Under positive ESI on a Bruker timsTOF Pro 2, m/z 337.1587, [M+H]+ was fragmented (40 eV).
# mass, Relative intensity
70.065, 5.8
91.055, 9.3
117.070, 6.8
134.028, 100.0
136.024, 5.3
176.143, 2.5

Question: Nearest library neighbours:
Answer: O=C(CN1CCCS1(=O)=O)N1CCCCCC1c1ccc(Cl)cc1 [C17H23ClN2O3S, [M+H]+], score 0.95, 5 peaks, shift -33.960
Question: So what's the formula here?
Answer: C17H24N2O3S
Question: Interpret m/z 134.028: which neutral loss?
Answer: C13H17NO
Question: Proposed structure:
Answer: O=C(CN1CCCS1(=O)=O)N1CCCCC1Cc1ccccc1
Question: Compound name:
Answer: 2-[2-(2-benzylpiperidin-1-yl)-2-oxoethyl]-1lambda6,2-thiazolidine-1,1-dione
